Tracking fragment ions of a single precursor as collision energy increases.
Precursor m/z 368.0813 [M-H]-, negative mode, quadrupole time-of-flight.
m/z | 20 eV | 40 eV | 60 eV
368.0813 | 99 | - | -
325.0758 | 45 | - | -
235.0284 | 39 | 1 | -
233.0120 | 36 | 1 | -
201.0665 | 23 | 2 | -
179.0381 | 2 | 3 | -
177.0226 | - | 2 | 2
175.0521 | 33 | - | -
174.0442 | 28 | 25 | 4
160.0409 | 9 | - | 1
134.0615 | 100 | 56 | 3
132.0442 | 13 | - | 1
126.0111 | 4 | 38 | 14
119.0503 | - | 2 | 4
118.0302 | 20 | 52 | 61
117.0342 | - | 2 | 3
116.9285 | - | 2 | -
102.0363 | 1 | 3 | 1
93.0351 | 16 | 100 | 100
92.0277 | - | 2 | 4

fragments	325.0758 C18H14ClN2O2-; 235.0284 C11H8ClN2O2-; 201.0665 C11H9N2O2-; 175.0521 C9H7N2O2-; 134.0615 C8H8NO-; 132.0442 C8H6NO-; 126.0111 C6H5ClN-; 118.0302 C7H4NO-
formula	C19H16ClN3O3
smiles	c1cc(Cl)ccc1N1CCC(NC(=O)Cc2noc3ccccc23)C1=O
